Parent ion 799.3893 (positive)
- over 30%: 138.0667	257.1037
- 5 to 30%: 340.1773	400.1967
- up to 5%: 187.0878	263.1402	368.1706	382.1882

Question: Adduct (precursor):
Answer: [2M+H]+
Question: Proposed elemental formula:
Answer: C20H25N5O4
Question: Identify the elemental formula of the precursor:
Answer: C40H51N10O8+
Question: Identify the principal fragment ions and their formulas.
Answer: 340.1773 C18H22N5O2+; 257.1037 C13H13N4O2+; 138.0667 C6H8N3O+
Question: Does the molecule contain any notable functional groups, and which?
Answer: ester; amide; methoxy; benzene ring; piperidine
Question: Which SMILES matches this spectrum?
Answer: COC(=O)C1CCCCN1C(=O)c1cccc(NC(=O)CCc2cn(C)nn2)c1
Question: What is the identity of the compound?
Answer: methyl 1-{3-[3-(1-methyl-1H-1,2,3-triazol-4-yl)propanamido]benzoyl}piperidine-2-carboxylate
Question: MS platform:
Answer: Bruker timsTOF Pro 2
Question: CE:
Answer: 60 eV
Question: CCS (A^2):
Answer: 269.1
